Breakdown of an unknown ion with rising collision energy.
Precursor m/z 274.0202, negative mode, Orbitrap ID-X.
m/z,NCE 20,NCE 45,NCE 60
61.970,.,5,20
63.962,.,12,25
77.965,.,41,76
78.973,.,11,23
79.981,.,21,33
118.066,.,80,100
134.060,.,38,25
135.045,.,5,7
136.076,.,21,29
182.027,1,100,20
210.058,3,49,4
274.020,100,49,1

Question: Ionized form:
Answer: [M-H]-
Question: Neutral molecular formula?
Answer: C10H13NO4S2
Question: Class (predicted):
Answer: Thiochromanes
Question: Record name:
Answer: meticrane
Question: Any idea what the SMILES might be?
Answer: c1(S(N)(=O)=O)cc2c(cc1C)CCCS2(=O)=O
